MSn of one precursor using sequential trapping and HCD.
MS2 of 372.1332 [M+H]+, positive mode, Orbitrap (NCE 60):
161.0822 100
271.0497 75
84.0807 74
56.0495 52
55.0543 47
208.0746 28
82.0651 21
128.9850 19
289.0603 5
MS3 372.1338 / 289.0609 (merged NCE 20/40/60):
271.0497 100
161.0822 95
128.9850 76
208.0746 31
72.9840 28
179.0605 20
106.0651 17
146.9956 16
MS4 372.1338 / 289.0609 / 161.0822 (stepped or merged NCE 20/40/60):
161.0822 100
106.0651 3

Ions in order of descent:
C17H19ClN7O+, minus C5H9N gives C12H10ClN6O+, minus C4HClN2O gives C8H9N4+
FORMULA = C17H18ClN7O
CLASS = Organic acids and derivatives > Carboxylic acids and derivatives > Carboxylic acid derivatives
SMILES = c1cccc(-c2[nH]ncc2NC(=O)c2nn(C3CCNCC3)cc2Cl)n1
